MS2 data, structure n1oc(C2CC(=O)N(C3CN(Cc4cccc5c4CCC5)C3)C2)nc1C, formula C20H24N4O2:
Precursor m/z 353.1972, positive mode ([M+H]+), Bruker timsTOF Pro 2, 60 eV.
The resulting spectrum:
131.0862 999 C10H11+
129.0704 178 C10H9+
128.0628 50 C10H8+
116.0625 392 C9H8+
115.0549 212 C9H7+
103.0548 35 C8H7+
96.0814 31 C6H10N+
91.0549 704 C7H7+
Ion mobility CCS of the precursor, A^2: 189.9
